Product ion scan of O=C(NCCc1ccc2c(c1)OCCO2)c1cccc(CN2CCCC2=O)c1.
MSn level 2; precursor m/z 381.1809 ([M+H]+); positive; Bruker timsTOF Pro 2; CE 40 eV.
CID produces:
91.0536/10, 119.0493/98, 163.0763/35, 174.0911/5, 202.0868/100
